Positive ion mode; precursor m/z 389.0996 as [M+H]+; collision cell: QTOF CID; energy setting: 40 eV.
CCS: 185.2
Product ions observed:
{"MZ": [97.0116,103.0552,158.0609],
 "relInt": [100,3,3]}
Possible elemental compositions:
C19H18ClFN4S (-0.4 ppm), C19H20N2O3S2 (+2.0 ppm), C21H19Cl2FN2 (+3.6 ppm); 184 CHNOPSFCl formulas within 10 ppm
So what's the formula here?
C19H20N2O3S2
Formula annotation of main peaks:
97.0116 C5H5S+
Annotated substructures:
sulfone, tertiary amine, benzene ring, thiophene
What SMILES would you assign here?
O=S1(=O)CCC(N(Cc2ncc(-c3ccccc3)o2)Cc2cccs2)C1
